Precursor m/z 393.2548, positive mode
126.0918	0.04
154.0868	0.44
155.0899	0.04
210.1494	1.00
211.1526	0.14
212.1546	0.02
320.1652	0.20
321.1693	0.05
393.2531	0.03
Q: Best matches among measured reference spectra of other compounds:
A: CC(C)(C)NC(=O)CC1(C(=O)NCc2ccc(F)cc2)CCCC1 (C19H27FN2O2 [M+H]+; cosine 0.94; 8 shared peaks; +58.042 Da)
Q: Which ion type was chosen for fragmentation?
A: [M+H]+
Q: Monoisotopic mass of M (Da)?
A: 392.2464
Q: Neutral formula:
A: C25H32N2O2
Q: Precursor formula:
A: C25H33N2O2+
Q: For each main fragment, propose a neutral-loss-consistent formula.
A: 320.1652 C21H22NO2+, 210.1494 C12H20NO2+, 154.0868 C8H12NO2+, 126.0918 C7H12NO+
Q: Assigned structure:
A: CC(C)(C)NC(=O)CC1(C(=O)Nc2ccccc2Cc2ccccc2)CCCC1
Q: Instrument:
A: Bruker timsTOF Pro 2
Q: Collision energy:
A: 20 eV
Q: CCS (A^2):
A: 199.6
